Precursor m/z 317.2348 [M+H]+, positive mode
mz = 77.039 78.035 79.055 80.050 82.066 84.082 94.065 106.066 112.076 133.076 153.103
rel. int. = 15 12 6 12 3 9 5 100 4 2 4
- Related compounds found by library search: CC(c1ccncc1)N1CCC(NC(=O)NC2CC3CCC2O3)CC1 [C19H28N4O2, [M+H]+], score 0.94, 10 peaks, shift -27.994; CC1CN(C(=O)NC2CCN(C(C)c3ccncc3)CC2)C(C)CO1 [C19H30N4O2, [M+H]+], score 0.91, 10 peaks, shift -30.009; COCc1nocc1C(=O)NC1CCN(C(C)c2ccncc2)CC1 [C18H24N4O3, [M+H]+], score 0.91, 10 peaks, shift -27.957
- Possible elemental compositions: C18H28N4O (+3.8 ppm), C15H32N4OS (-6.8 ppm), C17H32O5 (+8.1 ppm); 10 CHNOPSFCl formulas within 10 ppm
- Formula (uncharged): C18H28N4O
- Annotate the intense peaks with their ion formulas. 106.066 C7H8N+, 80.050 C5H6N+, 77.039 C6H5+
- what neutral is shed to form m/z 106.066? C11H21N3O
- Diagnostic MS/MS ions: 84.082 = tetrahydropyridinium (piperidine type)
- Compound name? 3-methyl-3-(2-methylprop-2-en-1-yl)-1-{1-[1-(pyridin-4-yl)ethyl]piperidin-4-yl}urea
- Resolved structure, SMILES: C=C(C)CN(C)C(=O)NC1CCN(C(C)c2ccncc2)CC1
- Which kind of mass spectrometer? Bruker timsTOF Pro 2
- Energy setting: 60 eV
- CCS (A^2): 177.7
